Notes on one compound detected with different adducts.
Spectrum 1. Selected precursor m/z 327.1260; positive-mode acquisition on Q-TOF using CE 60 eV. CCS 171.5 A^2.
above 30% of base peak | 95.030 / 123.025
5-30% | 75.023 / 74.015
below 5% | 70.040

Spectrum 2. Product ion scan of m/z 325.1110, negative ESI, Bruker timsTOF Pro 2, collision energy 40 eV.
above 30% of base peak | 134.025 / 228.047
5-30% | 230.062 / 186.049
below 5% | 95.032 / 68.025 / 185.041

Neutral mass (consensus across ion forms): 326.1187 from 327.1260 as [M+H]+; 326.1183 from 325.1110 as [M-H]-
Suggest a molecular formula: C17H15FN4O2
Peak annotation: from the [M-H]- precursor, 228.047 C13H7FNO2-; 134.025 C7H4NO2-
SMILES: O=C(Nc1cccc(OCCn2cncn2)c1)c1ccc(F)cc1
Which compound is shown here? 4-fluoro-N-{3-[2-(1H-1,2,4-triazol-1-yl)ethoxy]phenyl}benzamide
